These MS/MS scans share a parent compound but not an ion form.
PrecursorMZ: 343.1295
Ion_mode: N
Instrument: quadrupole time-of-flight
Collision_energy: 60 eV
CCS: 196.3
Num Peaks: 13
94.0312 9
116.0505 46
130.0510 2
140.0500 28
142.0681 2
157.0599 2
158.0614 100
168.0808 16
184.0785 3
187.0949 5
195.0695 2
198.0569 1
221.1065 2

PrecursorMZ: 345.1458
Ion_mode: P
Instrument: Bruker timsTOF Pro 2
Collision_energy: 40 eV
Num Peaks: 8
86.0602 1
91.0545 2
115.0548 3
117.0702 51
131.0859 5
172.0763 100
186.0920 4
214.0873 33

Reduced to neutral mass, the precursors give 344.1368 from 343.1295 as [M-H]-; 344.1385 from 345.1458 as [M+H]+.
formula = C18H20N2O5
fragments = from the [M-H]- precursor, 168.0808 C12H10N-; 158.0614 C10H8NO-; 140.0500 C10H6N-; 116.0505 C8H6N-; 94.0312 C5H4NO-
smiles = Cc1ccc(-c2cnc(CCC(=O)N3CCOCC3C(=O)O)o2)cc1
